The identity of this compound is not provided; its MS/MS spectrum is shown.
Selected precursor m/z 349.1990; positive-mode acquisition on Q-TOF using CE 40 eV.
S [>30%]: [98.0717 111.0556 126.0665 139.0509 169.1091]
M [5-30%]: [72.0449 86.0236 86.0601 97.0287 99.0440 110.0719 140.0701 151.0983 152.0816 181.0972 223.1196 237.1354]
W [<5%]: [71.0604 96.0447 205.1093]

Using [M+H]+, the arithmetic 349.1990 - 1.0073 gives 348.1917 Da for M.
My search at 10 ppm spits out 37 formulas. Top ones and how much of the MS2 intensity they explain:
C13H25FN6O4 -1.2 ppm, 100%
C16H24N6O3 +2.1 ppm, 100%
C11H25ClN10O +4.6 ppm, 99%
C10H25N10O2P +5.1 ppm, 100%
C11H22F2N10O -8.3 ppm, 99%
Coverage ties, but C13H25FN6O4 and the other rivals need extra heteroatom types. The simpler C16H24N6O3 is right (+2.1 ppm; RDBE 8).
Key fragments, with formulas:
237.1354 C11H17N4O2+, loss of C5H8N2O
223.1196 C10H15N4O2+, loss of C6H10N2O
169.1091 C7H13N4O+, loss of C9H12N2O2
139.0509 C6H7N2O2+, loss of C10H18N4O
126.0665 C5H8N3O+, loss of C11H17N3O2
111.0556 C5H7N2O+, loss of C11H18N4O2
98.0717 C4H8N3+, loss of C12H17N3O3
97.0287 C5H5O2+, loss of C11H20N6O
86.0601 C4H8NO+, loss of C12H17N5O2
Structural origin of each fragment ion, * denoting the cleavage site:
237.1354 *CCCC(=O)N1CCOC(c2nc(C)n[nH]2)C1
223.1196 *CCC(=O)N1CCOC(c2nc(C)n[nH]2)C1
169.1091 *N1CCOC(c2nc(C)n[nH]2)C1
139.0509 *C(=O)CCCc1nc(*)no1
Compound: Cc1n[nH]c(C2CN(C(=O)CCCc3nc(C(C)C)no3)CCO2)n1; Formula: C16H24N6O3
